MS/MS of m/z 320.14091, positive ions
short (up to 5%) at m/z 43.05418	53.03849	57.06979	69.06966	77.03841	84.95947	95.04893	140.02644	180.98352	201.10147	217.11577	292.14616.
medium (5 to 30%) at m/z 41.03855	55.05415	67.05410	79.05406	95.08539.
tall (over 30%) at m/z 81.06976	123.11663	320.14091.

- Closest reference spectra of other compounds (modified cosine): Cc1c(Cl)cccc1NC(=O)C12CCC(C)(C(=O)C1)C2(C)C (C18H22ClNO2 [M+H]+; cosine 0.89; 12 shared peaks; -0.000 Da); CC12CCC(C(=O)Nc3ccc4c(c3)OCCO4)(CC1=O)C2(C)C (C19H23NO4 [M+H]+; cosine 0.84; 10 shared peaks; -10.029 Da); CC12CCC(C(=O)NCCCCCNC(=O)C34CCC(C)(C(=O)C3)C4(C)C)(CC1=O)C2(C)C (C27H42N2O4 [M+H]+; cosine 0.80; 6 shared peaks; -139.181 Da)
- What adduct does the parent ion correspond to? [M+H]+
- Which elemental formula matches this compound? C18H22ClNO2
- For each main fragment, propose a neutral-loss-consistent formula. 123.11663 C9H15+, 81.06976 C6H9+, 79.05406 C6H7+, 67.05410 C5H7+, 41.03855 C3H5+
- Which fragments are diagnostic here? 57.06979 = butyl cation
- Proposed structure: Cc1ccc(NC(=O)C23CCC(C)(C(=O)C2)C3(C)C)cc1Cl
- Instrument: Orbitrap ID-X, MSn scans merged into one pseudo-MS2
- Energy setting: NCE 20/40/45/60 merged
